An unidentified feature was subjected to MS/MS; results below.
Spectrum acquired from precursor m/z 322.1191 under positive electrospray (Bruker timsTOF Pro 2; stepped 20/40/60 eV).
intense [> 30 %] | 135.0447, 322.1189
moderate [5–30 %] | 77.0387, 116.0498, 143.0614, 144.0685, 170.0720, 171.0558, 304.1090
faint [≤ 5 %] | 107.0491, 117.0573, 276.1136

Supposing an [M+H]+ ion, M works out to 322.1191 - 1.0073 = 321.1118 Da.
Mass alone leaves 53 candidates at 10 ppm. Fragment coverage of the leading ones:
C9H17FN7O3P +1.2 ppm, 100%
C18H15N3O3 +1.5 ppm, 100%
C15H16FN3O4 -2.1 ppm, 100%
C12H16N7O2P +4.7 ppm, 100%
C11H12FN9O2 +6.3 ppm, 100%
Tied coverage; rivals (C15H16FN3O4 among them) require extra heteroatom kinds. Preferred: C18H15N3O3, +1.5 ppm, RDBE 13.
Peak-by-peak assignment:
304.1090 C18H14N3O2+, loss of water (H2O)
171.0558 C10H7N2O+, loss of C8H9NO2
144.0685 C9H8N2+, loss of C9H8NO3
143.0614 C9H7N2+, loss of C9H9NO3
135.0447 C8H7O2+, loss of C10H9N3O
Candidate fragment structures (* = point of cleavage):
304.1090 *C(=O)c1cccc(CNC(=O)c2cccc(-n3ccnc3)c2)c1
171.0558 *C(=O)c1cccc(-n2ccnc2)c1
144.0685 *c1cccc(-n2ccnc2)c1
143.0614 *c1cccc(-n2ccnc2)c1
The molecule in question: 3-({[3-(1H-imidazol-1-yl)phenyl]formamido}methyl)benzoic acid (C18H15N3O3), SMILES O=C(O)c1cccc(CNC(=O)c2cccc(-n3ccnc3)c2)c1.
